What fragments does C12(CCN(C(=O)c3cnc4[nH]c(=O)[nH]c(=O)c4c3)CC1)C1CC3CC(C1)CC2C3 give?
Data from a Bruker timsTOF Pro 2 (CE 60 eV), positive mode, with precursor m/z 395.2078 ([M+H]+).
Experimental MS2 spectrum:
147.0198 33 C7H3N2O2+
162.0309 2 C7H4N3O2+
190.0257 100 C8H4N3O3+
206.1913 8 C14H24N+
395.2091 6 C22H27N4O3+
CCS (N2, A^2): 202.6
